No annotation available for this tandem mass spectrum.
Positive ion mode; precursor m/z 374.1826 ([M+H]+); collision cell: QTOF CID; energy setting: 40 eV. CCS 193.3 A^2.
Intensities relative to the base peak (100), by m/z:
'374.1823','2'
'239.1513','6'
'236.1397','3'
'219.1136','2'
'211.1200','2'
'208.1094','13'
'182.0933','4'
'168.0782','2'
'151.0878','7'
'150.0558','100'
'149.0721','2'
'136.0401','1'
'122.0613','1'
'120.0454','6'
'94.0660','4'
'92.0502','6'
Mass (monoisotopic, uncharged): 373.1750
Precursor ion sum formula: C18H24N5O4+
Main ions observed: 208.1094 C10H14N3O2+, 182.0933 C8H12N3O2+, 151.0878 C8H11N2O+, 150.0558 C8H8NO2+, 120.0454 C7H6NO+, 94.0660 C6H8N+, 92.0502 C6H6N+
Note: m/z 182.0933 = C8H12N3O2+
Proposed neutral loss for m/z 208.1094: C8H10N2O2
Provide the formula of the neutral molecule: C18H23N5O4
Degrees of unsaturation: 10
List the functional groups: amide, methoxy, aniline nitrogen, pyridine, pyrrolidine, pyrimidine
Q: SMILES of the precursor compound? O=c1cc(N2CCC(NC(=O)c3ccc(C)nc3OC)C2)n(C)c(=O)n1C
